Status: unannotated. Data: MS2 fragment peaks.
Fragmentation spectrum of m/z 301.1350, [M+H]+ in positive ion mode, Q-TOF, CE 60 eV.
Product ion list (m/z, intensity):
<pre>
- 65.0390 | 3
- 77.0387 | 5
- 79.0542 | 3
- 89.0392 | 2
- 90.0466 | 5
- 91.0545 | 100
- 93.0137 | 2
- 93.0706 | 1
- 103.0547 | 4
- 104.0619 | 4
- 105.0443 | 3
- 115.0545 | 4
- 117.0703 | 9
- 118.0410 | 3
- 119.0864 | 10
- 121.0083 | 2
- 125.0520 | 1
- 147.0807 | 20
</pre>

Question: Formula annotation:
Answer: C17H17FN2O2
Question: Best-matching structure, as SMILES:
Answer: CCCc1ccc(C(=O)Nc2cc(C(N)=O)ccc2F)cc1
